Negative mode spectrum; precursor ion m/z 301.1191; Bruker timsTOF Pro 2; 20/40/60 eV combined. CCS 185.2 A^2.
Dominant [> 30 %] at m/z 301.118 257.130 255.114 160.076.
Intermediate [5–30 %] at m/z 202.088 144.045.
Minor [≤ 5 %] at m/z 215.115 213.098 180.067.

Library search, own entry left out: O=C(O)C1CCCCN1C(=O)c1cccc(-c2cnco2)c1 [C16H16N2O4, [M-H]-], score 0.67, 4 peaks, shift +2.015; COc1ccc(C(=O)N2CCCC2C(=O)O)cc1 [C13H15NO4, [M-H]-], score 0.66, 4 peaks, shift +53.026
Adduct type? [M-H]-
Based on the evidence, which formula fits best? C16H18N2O4
Product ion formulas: 257.130 C15H17N2O2-; 255.114 C15H15N2O2-; 202.088 C12H12NO2-; 160.076 C10H10NO-; 144.045 C9H6NO-
Enter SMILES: CC(=O)N1CCc2cc(C(=O)N(CC(=O)O)C3CC3)ccc21
